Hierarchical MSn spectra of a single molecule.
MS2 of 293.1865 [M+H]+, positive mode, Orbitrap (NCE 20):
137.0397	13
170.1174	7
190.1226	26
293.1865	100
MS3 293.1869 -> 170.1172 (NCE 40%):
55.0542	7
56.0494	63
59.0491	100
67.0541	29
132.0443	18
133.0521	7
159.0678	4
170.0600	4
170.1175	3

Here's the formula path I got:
C16H25N2O3+ -(C7H9NO)-> C9H16NO2+
{"formula": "C16H24N2O3", "smiles": "COc1ccccc1N1CCC(NC(=O)C(C)OC)CC1"}
